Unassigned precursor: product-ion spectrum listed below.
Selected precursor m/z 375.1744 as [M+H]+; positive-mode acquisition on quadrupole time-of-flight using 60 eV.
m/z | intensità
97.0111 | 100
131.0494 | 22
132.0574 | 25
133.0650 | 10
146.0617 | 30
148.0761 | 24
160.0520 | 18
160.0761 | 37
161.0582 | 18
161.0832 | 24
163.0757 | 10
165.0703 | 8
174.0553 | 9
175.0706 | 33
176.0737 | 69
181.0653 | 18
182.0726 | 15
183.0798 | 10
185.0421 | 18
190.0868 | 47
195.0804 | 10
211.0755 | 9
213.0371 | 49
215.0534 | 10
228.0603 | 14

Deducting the [M+H]+ adduct from the precursor gives 375.1744 - 1.0073 = 374.1671 Da.
Even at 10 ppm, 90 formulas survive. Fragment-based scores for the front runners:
C11H28FN6O3PS +1.6 ppm, 87%
C20H26N2O3S +1.9 ppm, 87%
C15H27ClN6OS +4.2 ppm, 76%
Tied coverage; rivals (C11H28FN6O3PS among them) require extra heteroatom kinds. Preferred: C20H26N2O3S, +1.9 ppm, RDBE 9.
Here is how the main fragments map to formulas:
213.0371 C13H9OS+, loss of C7H18N2O2
190.0868 C11H12NO2+, loss of C9H15NOS
161.0832 C10H11NO+, loss of C10H16NO2S
160.0761 C10H10NO+, loss of C10H17NO2S
148.0761 C9H10NO+, loss of C11H17NO2S
132.0574 C9H8O+, loss of C11H19N2O2S
97.0111 C5H5S+, loss of C15H22N2O3
We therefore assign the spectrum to CCCNC(=O)CN1CCc2cc(OC)c(OC)cc2C1c1cccs1, a compound of formula C20H26N2O3S.
